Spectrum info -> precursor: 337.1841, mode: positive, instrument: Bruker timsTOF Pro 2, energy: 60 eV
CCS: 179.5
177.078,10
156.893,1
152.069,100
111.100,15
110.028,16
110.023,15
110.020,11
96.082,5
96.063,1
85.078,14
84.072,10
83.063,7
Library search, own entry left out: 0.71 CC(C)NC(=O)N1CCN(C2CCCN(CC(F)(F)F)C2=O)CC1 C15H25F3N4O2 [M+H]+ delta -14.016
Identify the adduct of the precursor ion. [M+H]+
Formula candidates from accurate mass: C14H23F3N4O2 (-1.4 ppm), C16H27ClF2N2O (-3.5 ppm), C15H28O8 (-4.7 ppm), C13H29N4O2PS (+5.8 ppm); 31 CHNOPSFCl formulas within 10 ppm
Formula: C14H23F3N4O2
Top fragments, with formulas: 152.069 C6H9F3N+; 110.020 C3H3F3N+; 96.082 C6H10N+; 85.078 C4H9N2+
How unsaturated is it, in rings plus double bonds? 4
What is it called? N-ethyl-4-[2-oxo-1-(2,2,2-trifluoroethyl)piperidin-3-yl]piperazine-1-carboxamide
Proposed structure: CCNC(=O)N1CCN(C2CCCN(CC(F)(F)F)C2=O)CC1
